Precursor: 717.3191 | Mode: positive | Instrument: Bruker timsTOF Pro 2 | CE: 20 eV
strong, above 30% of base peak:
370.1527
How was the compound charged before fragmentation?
[2M+Na]+
Elemental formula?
C21H21N3O2
Major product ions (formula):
370.1527 C21H21N3NaO2+
